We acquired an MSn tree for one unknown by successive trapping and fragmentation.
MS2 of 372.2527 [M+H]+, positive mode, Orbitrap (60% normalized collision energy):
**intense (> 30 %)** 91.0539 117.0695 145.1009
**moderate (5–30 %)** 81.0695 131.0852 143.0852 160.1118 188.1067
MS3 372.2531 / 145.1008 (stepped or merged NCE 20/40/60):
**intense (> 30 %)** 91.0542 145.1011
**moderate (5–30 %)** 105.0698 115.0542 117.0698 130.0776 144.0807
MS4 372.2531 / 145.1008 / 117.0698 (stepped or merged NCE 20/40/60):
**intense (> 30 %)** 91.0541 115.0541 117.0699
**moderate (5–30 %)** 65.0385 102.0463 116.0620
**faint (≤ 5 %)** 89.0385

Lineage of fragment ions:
C23H34NO3+, minus C12H21NO3 gives C11H13+, minus C2H4 gives C9H9+
Q: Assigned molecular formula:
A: C23H33NO3
Q: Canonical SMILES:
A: O=C(C1CCC(OCC2CCCO2)CC1)N1CCC(c2ccccc2)CC1
